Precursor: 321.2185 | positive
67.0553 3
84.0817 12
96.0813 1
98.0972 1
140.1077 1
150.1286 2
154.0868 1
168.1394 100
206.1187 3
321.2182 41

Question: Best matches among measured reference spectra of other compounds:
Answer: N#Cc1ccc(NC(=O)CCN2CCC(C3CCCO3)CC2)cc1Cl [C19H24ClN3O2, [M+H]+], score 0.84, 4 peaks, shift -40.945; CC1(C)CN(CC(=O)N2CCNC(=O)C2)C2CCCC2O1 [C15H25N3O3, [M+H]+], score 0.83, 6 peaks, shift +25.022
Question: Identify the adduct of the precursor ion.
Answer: [M+H]+
Question: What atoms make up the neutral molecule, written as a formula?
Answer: C18H28N2O3
Question: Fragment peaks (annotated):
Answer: 168.1394 C10H18NO+; 84.0817 C5H10N+; 67.0553 C5H7+
Question: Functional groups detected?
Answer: alcohol; methoxy; tertiary amine; aniline nitrogen; benzene ring; piperidine
Question: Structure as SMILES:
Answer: COc1cc(NC2CCN(CC3(O)CCC3)CC2)cc(OC)c1
Question: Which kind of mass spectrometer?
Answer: Bruker timsTOF Pro 2
Question: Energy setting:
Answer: 20/40/60 eV combined
Question: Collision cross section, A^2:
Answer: 183.0
